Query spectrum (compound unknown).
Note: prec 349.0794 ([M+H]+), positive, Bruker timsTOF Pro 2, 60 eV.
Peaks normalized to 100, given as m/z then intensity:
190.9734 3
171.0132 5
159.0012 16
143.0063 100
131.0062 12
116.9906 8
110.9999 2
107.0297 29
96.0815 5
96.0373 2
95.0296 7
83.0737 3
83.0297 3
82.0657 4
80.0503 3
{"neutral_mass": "348.0711", "fragments": "143.0063 C7H5ClF+, 131.0062 C6H5ClF+, 107.0297 C7H4F+, 96.0815 C6H10N+, 95.0296 C6H4F+", "formula": "C14H18ClFN2O3S", "groups": "amide; sulfonamide; benzene ring; piperidine; aryl fluoride; aryl chloride", "smiles": "Cc1cc(S(=O)(=O)N2CCCC(CC(N)=O)C2)c(Cl)cc1F"}
